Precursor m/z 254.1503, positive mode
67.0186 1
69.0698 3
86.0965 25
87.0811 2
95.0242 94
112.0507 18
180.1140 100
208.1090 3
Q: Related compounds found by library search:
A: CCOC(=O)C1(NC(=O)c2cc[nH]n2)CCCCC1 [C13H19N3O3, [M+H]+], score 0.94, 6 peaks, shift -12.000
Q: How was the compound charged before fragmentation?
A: [M+H]+
Q: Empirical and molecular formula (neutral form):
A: C12H19N3O3
Q: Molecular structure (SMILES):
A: CC(C)C(C)(NC(=O)c1cc[nH]n1)C(=O)OCC
Q: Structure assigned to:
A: ethyl 2,3-dimethyl-2-[(1H-pyrazol-3-yl)formamido]butanoate
Q: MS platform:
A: Bruker timsTOF Pro 2
Q: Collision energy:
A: stepped 20/40/60 eV
Q: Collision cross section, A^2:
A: 153.6
